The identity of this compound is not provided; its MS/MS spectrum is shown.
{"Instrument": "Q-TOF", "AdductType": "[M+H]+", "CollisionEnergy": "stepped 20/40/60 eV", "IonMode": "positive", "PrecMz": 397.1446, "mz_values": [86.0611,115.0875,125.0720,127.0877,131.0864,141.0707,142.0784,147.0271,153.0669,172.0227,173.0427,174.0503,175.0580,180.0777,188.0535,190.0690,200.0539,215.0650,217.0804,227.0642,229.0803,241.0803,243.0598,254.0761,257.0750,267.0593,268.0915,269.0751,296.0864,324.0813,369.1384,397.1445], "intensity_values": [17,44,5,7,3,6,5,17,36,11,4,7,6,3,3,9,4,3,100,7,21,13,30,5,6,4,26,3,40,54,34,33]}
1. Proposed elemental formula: C19H20N6O2S
2. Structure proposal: CN(C)C(=O)Cn1cc(C(=O)Nc2nc(-c3ccc4c(c3)CCC4)cs2)nn1
